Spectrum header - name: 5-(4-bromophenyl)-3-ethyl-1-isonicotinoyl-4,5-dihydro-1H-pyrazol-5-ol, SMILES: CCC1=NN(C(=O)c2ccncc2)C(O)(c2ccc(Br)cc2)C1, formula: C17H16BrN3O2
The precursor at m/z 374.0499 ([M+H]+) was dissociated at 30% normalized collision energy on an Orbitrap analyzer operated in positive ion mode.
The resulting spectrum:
80.0493:128
106.0287:238
121.0396:88
123.0552:45
176.0819:617
182.9440:999
251.0177:47
374.0494:184
